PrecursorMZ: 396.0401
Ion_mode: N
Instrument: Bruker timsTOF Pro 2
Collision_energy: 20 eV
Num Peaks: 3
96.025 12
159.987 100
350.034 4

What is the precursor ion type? [M+HCOO]-
Assigned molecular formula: C11H9F4N5O2S
Formula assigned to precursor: C12H10F4N5O4S-
Assign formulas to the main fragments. 350.034 C11H8F4N5O2S-, 159.987 C5H3FNO2S-, 96.025 C5H3FN-
Anyone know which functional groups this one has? sulfonamide; pyridine; trifluoromethyl; aryl fluoride
Which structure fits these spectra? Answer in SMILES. O=S(=O)(c1cncc(F)c1)N1CCn2c(nnc2C(F)(F)F)C1
